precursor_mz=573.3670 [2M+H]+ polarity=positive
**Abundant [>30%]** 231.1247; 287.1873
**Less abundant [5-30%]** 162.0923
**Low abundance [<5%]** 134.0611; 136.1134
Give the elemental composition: C16H22N4O
Which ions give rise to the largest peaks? 287.1873 C16H23N4O+, 231.1247 C12H15N4O+, 162.0923 C10H12NO+
Propose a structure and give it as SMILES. C(C)(C)(C)n1cnc(C(=O)N(CC)c2ccccc2C)n1
Known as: 1-tert-butyl-N-ethyl-N-(2-methylphenyl)-1H-1,2,4-triazole-3-carboxamide
Instrument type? Bruker timsTOF Pro 2
Collision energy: stepped 20/40/60 eV
CCS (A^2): 246.1
